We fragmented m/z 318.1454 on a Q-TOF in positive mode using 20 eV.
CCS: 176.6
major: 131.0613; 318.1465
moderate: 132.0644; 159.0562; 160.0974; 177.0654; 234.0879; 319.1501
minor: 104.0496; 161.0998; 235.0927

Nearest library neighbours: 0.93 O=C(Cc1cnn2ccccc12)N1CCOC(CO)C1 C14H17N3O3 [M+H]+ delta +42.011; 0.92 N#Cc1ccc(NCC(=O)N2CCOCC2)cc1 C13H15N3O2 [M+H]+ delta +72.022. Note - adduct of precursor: [M+H]+. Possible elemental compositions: C10H25Cl2N5O2 (-1.3 ppm), C16H19N3O4 (+1.8 ppm), C14H24NO5P (-3.4 ppm), C11H25F2N3OS2 (-8.2 ppm); 41 CHNOPSFCl formulas within 10 ppm. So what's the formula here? C16H19N3O4. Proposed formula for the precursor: C16H20N3O4+. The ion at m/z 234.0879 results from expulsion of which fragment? C5H8O. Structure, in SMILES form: O=C(O)CN(C(=O)Cc1cnn2ccccc12)C1CCOCC1.
